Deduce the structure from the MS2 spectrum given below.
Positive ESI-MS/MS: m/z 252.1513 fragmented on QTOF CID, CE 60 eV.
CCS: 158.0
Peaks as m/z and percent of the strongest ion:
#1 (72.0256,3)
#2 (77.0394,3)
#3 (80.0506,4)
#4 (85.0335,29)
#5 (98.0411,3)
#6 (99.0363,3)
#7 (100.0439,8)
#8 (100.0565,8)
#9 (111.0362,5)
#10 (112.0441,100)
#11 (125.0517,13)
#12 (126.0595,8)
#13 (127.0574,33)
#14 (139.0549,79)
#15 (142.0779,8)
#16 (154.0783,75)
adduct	[M+H]+
formula	C13H18FN3O
smiles	CCc1ncnc(N2CC3(CCOCC3)C2)c1F
name	2-(6-ethyl-5-fluoropyrimidin-4-yl)-7-oxa-2-azaspiro[3.5]nonane
